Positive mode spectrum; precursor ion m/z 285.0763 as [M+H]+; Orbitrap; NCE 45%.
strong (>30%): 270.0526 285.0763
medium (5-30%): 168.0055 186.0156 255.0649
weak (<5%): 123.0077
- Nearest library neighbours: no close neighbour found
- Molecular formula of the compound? C16H12O5
- Which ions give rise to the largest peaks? 270.0526 C15H10O5+, 255.0649 C15H11O4+
- What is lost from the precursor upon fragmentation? CH3 (a methyl radical) to 270.0526, CH2O (formaldehyde) to 255.0649
- What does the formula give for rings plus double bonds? 11
- Molecule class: O-methylated flavonoids
- Elucidated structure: COc1cc2oc(-c3ccccc3)cc(=O)c2c(O)c1O
- Identified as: Negletein
- What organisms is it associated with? Desmos cochinchinensis, Desmos dumosus and others
